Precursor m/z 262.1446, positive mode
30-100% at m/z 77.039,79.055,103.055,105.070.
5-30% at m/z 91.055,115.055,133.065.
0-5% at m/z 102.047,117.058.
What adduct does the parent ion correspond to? [M+H]+
Molecular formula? C15H19NO3
What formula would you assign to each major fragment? 103.055 C8H7+; 79.055 C6H7+; 77.039 C6H5+
Name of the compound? 2-[N-(cyclopropylmethyl)-1-(2-ethylphenyl)formamido]acetic acid
In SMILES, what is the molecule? CCc1ccccc1C(=O)N(CC(=O)O)CC1CC1
Which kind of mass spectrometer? Bruker timsTOF Pro 2
Which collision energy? 60 eV
Collision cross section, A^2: 158.1
